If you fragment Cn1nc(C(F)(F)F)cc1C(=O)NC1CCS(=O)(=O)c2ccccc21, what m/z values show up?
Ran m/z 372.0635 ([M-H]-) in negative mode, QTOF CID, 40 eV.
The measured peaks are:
68.9957 72 CF3-
77.0399 26 C6H5-
79.0300 215 C4H3N2-
129.0274 20 C5H3F2N2-
141.0016 999 C6H5O2S-
149.0331 315 C5H4F3N2-
158.0612 150 C10H8NO-
180.0129 20 C8H6NO2S-
222.0233 67 C10H8NO3S-
Collision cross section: 180.4
